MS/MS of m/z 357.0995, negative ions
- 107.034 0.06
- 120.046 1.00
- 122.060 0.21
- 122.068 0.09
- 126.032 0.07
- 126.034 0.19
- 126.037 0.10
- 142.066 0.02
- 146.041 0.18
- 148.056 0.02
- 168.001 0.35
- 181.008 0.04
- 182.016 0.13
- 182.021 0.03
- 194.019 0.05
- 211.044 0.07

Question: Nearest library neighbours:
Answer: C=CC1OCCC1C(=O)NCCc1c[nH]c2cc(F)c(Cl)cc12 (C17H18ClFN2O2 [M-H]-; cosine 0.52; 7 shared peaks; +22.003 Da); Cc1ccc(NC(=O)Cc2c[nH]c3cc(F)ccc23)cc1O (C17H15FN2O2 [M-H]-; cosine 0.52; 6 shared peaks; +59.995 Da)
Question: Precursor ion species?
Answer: [M-H]-
Question: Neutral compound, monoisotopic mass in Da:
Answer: 358.1060
Question: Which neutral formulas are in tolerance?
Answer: C9H16F6N4O4 (-2.2 ppm), C17H18ClF3N2O (+2.2 ppm), C16H23Cl2F3O (-2.9 ppm); 106 CHNOPSFCl formulas within 10 ppm
Question: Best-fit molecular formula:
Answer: C17H18ClF3N2O
Question: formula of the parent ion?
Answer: C17H17ClF3N2O-
Question: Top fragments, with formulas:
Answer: 126.037 C6H5FNO-; 120.046 C7H6NO-; 107.034 C4H5F2O-
Question: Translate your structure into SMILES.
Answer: O=C(NCCc1c[nH]c2cc(F)c(Cl)cc12)C1CCCC(F)(F)C1
Question: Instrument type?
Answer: Bruker timsTOF Pro 2
Question: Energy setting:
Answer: 60 eV
Question: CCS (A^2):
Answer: 175.0
